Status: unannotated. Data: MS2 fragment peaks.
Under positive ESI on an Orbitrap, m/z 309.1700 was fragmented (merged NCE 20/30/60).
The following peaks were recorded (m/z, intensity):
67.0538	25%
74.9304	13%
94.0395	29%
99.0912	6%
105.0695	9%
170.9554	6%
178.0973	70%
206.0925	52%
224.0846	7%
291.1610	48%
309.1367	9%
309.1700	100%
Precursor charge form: [M+H]+
What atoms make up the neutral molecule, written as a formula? C18H20N4O
Name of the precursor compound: N-(3,5-DIMETHYLPHENYL)-7-(PROPAN-2-YL)PYRAZOLO[1,5-A]PYRIMIDINE-5-CARBOXAMIDE
Output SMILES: c1(NC(=O)c2cc(C(C)C)n3nccc3n2)cc(C)cc(C)c1
